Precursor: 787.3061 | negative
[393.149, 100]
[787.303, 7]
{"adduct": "[2M-H]-", "neutral_mass": "394.1562", "formula": "C19H26N2O5S", "precursor_ion": "C38H51N4O10S2-", "instrument": "Bruker timsTOF Pro 2", "collision_energy": "20 eV", "ccs": "264.9"}
